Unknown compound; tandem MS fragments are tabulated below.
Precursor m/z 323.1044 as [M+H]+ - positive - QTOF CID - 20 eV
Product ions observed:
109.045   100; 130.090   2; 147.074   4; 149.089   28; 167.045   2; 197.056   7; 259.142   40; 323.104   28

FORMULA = C13H17F3N2O2S
SMILES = O=S(=O)(Cc1cccc(F)c1)N1CCN(CC(F)F)CC1
NAME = 1-(2,2-difluoroethyl)-4-[(3-fluorophenyl)methanesulfonyl]piperazine
